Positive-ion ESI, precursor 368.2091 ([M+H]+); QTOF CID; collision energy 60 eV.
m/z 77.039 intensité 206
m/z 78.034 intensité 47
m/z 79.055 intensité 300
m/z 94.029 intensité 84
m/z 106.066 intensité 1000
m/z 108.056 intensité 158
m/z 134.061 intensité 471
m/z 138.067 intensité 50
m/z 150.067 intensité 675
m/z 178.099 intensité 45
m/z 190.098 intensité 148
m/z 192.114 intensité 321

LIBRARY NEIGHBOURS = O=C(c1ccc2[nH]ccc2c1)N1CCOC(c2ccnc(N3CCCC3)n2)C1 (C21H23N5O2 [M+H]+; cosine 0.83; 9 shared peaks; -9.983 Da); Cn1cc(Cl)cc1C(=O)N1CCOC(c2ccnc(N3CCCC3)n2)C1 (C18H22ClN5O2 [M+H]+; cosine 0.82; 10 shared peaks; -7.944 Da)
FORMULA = C20H25N5O2
FRAGMENTS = 192.114 C10H14N3O+; 150.067 C7H8N3O+; 134.061 C8H8NO+; 106.066 C7H8N+; 77.039 C6H5+
SMILES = O=C(c1cccn1C1CC1)N1CCOC(c2ccnc(N3CCCC3)n2)C1
